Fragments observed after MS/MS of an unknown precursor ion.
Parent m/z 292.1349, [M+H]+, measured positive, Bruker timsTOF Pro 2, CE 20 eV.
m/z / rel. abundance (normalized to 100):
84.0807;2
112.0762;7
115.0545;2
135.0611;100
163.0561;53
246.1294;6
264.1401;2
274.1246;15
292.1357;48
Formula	C16H18FNO3
Smiles	O=C(O)C1CCCN(C(=O)C2(c3ccccc3F)CC2)C1
